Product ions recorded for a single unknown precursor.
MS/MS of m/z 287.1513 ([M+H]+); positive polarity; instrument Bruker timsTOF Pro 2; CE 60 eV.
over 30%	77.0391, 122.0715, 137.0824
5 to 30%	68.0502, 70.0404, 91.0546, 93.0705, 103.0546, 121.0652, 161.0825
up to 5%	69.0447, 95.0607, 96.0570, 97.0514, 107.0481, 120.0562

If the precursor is [M+H]+, then M = 287.1513 - 1.0073 = 286.1440 Da.
Taking C15H18N4O2 from the 23 candidates at 10 ppm (+3.7 ppm error, RDBE 9).
Explained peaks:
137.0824 C6H9N4+, loss of C9H10O2
122.0715 C6H8N3+, loss of C9H11NO2
91.0546 C7H7+, loss of C8H12N4O2
77.0391 C6H5+, loss of C9H14N4O2; phenyl
70.0404 C2H4N3+, loss of C13H15NO2
Everything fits 2-phenoxy-N-{5H,6H,7H,8H-[1,2,4]triazolo[1,5-a]pyridin-8-yl}propanamide, C15H18N4O2, SMILES CC(Oc1ccccc1)C(=O)NC1CCCn2ncnc21.
